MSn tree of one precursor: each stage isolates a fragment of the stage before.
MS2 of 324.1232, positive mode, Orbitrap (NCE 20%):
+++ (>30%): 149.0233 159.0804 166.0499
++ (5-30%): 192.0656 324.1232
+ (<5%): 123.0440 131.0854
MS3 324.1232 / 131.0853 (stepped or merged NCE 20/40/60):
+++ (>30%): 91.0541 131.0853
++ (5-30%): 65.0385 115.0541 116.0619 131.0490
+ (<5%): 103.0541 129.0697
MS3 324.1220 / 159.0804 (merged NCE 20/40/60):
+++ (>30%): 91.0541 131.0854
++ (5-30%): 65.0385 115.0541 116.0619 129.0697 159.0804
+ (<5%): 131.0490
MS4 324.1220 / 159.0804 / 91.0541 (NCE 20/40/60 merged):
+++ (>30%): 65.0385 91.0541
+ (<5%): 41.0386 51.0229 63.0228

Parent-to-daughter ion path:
C19H18NO4+, minus C9H7NO4 gives C10H11+
C19H18NO4+, minus C8H7NO3 gives C11H11O+, minus C4H4O gives C7H7+
How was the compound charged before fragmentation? [M+H]+
Provide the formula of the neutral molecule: C19H17NO4
Please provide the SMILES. CC(Cc1cc2ccccc2o1)NC(=O)c1ccc2c(c1)OCO2
